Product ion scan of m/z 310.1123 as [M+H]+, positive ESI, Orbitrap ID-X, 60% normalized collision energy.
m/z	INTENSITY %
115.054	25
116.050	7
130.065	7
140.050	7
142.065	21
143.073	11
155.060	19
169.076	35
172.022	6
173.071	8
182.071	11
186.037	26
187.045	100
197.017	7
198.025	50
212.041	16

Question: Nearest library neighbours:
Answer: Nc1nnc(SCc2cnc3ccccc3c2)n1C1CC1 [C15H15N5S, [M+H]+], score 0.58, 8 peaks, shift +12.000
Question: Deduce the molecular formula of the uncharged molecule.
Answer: C16H15N5S
Question: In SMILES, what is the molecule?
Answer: Cc1cc(-c2nn3c(C(C)C)nnc3s2)c2ccccc2n1
Question: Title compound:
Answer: 2-methyl-4-[3-(propan-2-yl)[1,2,4]triazolo[3,4-b][1,3,4]thiadiazol-6-yl]quinoline
